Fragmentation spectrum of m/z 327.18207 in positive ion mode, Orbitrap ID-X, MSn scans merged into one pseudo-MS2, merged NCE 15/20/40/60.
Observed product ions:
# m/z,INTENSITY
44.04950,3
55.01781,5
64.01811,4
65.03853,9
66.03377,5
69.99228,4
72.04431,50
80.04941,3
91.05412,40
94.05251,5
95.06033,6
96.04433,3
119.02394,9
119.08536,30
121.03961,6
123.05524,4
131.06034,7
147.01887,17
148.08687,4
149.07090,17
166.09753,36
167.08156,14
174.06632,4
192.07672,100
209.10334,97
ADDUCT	[M+H]+
FORMULA	C18H22N4O2
SMILES	CN(C)C(=O)c1ccnc(NC(=O)NC(C)(C)c2ccccc2)c1
